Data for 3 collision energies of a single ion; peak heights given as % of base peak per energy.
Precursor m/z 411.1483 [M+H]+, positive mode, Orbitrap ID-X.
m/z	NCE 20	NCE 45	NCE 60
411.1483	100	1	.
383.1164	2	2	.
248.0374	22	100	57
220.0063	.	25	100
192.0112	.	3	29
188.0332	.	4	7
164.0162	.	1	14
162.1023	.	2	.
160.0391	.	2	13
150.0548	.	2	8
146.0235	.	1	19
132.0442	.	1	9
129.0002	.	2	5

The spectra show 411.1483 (C21H23N4O3S+) as the strongest signal at low energy, with 220.0063 (C10H6NO3S+) taking its place at high energy.
- Assigned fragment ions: 248.0374 C12H10NO3S+; 220.0063 C10H6NO3S+; 192.0112 C9H6NO2S+; 164.0162 C8H6NOS+; 160.0391 C9H6NO2+; 146.0235 C8H4NO2+
- Molecular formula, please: C21H22N4O3S
- Annotation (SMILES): O=C(Nc1cccc(C(=O)N2CCN(c3ccccn3)CC2)c1)C1=CSCCO1
- What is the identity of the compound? N-{3-[4-(PYRIDIN-2-YL)PIPERAZINE-1-CARBONYL]PHENYL}-5,6-DIHYDRO-1,4-OXATHIINE-2-CARBOXAMIDE
